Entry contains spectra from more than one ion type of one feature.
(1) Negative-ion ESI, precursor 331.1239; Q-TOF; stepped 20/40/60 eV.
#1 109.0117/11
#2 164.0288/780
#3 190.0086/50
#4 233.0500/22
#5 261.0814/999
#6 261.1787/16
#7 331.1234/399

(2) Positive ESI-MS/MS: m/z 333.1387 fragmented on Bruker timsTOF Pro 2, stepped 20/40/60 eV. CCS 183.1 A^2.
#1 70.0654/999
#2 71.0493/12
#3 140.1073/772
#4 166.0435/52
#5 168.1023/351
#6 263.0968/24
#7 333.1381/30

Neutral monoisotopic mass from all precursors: 332.1312 from 331.1239 as [M-H]-; 332.1314 from 333.1387 as [M+H]+.
Write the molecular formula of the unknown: C16H20N4O2S. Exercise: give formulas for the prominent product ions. from the [M+H]+ precursor, 168.1023 C9H14NO2+; 166.0435 C7H8N3S+; 140.1073 C8H14NO+; 70.0654 C4H8N+. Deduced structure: CCCC(=O)N1CCCC1C(=O)Nc1cc(-c2cccs2)n[nH]1.
